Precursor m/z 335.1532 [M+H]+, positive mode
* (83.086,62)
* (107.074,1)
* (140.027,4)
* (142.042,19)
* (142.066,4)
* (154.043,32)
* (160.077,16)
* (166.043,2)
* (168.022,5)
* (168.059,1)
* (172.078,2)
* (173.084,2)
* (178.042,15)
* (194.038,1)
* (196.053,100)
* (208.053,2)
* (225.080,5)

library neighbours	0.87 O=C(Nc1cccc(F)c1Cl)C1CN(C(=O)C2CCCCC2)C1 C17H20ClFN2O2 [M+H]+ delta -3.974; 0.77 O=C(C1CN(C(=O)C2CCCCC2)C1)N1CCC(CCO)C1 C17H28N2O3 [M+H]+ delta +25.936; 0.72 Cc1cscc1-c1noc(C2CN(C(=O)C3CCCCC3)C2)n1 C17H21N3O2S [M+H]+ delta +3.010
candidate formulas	C14H24FN2O4P (+0.5 ppm), C8H24ClFN8OS (-2.1 ppm), C9H25ClFN6O2P (+3.0 ppm), C18H23ClN2O2 (+3.3 ppm), C12H24F2O8 (+6.0 ppm); 51 CHNOPSFCl formulas within 10 ppm
formula	C18H23ClN2O2
smiles	Cc1ccc(Cl)c(NC(=O)C2CN(C(=O)C3CCCCC3)C2)c1
name	N-(2-chloro-5-methylphenyl)-1-cyclohexanecarbonylazetidine-3-carboxamide
instrument	Bruker timsTOF Pro 2
collision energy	40 eV
